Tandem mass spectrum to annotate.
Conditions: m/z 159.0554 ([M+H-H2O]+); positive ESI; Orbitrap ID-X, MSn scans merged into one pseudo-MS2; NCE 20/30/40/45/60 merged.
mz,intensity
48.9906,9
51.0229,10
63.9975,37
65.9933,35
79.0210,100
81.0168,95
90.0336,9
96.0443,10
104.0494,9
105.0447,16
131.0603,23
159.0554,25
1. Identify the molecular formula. C9H8N2O2
2. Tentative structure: Cc1nc(C(=O)O)c2ccccn12
3. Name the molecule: 3-methylimidazo[1,5-a]pyridine-1-carboxylic acid
